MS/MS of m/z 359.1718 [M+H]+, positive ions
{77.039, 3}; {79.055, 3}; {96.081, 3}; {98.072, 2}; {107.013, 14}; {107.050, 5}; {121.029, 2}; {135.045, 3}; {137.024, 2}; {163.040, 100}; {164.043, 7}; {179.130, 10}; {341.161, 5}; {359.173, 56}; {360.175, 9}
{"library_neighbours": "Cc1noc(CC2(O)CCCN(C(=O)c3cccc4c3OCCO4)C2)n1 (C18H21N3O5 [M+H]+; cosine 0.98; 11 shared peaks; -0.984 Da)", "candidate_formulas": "C11H22N10O2S (-0.7 ppm), C18H22N4O4 (+1.2 ppm), C16H24F2N4OS (+1.8 ppm), C16H27N2O5P (-3.4 ppm); 67 CHNOPSFCl formulas within 10 ppm", "formula": "C18H22N4O4", "precursor_ion": "C18H23N4O4+", "neutral_losses": "H2O (water) to 341.161", "smiles": "Cn1cnnc1CC1(O)CCCN(C(=O)c2cccc3c2OCCO3)C1", "name": "1-(2,3-dihydro-1,4-benzodioxine-5-carbonyl)-3-[(4-methyl-4H-1,2,4-triazol-3-yl)methyl]piperidin-3-ol", "instrument": "Bruker timsTOF Pro 2", "collision_energy": "stepped 20/40/60 eV", "ccs": "181.5"}
